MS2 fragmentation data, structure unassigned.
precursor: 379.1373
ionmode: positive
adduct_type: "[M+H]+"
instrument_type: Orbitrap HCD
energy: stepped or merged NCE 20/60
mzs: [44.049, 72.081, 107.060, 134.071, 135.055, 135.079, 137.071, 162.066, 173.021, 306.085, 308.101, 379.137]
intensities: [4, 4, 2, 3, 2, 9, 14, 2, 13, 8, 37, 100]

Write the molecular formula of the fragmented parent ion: C18H18F3N4O2+. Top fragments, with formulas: 308.101 C15H13F3N3O+; 173.021 C8H4F3O+; 135.079 C7H9N3+. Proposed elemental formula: C18H17F3N4O2. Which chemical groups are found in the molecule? amide; urea; benzene ring; pyridine; trifluoromethyl. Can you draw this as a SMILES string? O=C1N(CC)CCN1c1ccc(NC(=O)c2ccc(C(F)(F)F)cc2)cn1. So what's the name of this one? N-[6-(3-ethyl-2-oxoimidazolidin-1-yl)pyridin-3-yl]-4-(trifluoromethyl)benzamide.
